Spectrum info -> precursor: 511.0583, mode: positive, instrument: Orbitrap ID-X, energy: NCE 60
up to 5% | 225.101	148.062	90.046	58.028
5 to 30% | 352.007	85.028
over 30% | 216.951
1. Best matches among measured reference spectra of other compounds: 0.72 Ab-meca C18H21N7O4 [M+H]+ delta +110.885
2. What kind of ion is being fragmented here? [M+H]+
3. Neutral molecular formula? C18H19IN6O4
4. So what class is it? Nucleosides, nucleotides, and analogues > Purine nucleosides
5. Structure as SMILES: CNC(=O)C1OC(n2cnc3c(NCc4cccc(I)c4)ncnc32)C(O)C1O
6. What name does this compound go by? Ib-meca
